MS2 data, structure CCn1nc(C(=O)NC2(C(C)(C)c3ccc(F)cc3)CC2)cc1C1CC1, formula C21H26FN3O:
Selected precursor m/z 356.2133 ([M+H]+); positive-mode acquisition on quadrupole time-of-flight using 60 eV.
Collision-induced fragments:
strong (above 30% of base peak):
135.056 [C7H7N2O+] 163.088 [C9H11N2O+] 77.039
medium (5-30%):
80.050 [C5H6N+]
weak (below 5%):
109.045 [C7H6F+]
